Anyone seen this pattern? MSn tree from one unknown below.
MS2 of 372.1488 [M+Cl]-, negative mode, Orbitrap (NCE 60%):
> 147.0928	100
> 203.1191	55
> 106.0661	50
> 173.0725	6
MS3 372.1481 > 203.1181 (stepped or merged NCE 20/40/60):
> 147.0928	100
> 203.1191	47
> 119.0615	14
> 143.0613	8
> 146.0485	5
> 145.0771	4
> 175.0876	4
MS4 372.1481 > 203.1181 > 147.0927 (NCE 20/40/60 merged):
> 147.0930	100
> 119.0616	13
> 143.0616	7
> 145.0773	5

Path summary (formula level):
C20H23ClN3O2- -(C8H8ClNO)-> C12H15N2O- -(C3H4O)-> C9H11N2-
formula	C20H23N3O2
smiles	CCC(=O)N1CCCc2ccc(NC(=O)Nc3cccc(C)c3)cc21
